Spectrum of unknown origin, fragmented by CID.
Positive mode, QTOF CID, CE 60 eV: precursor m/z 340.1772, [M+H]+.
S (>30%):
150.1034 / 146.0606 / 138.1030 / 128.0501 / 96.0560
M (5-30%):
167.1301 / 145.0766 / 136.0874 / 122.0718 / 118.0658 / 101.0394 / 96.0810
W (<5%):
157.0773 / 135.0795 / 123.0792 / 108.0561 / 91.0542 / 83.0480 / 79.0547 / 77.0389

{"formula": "C18H21N5O2", "smiles": "O=C(NCc1nnc2n1CCCCC2)C1CC(=O)Nc2ccccc21", "name": "2-oxo-N-({5H,6H,7H,8H,9H-[1,2,4]triazolo[4,3-a]azepin-3-yl}methyl)-1,2,3,4-tetrahydroquinoline-4-carboxamide"}
